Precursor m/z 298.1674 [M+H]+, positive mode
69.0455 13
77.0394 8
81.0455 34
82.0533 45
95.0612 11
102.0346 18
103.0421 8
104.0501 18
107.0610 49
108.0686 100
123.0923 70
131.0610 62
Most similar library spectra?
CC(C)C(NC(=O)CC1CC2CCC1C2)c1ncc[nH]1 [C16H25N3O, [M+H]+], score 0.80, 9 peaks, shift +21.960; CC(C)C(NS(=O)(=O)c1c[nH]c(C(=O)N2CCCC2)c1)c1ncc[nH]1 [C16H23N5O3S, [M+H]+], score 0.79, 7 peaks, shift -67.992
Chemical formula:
C16H19N5O
What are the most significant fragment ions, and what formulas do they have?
131.0610 C8H7N2+, 123.0923 C7H11N2+, 108.0686 C6H8N2+
Any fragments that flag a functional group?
77.0394 = phenyl
What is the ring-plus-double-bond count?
10
Structure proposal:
CC(C)C(NC(=O)CNc1ccc(C#N)cc1)c1ncc[nH]1
Instrument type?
Bruker timsTOF Pro 2
Energy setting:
60 eV
Collision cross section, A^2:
177.1
